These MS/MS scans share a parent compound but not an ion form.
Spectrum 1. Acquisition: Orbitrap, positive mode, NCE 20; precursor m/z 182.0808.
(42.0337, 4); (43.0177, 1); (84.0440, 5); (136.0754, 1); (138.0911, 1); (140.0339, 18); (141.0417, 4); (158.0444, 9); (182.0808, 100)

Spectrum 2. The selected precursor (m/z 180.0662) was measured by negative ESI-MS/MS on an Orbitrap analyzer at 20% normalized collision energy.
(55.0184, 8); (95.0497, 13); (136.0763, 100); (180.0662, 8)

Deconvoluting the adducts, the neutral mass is 181.0735 from 182.0808 as [M+H]+; 181.0735 from 180.0662 as [M-H]-.
- Top-ranked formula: C9H11NO3
- Fragmentation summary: from the [M+H]+ precursor, 141.0417 C6H7NO3+, 140.0339 C6H6NO3+, 84.0440 C4H6NO+
- Structure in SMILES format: Cc1nc(CC2CC2)oc1C(=O)O
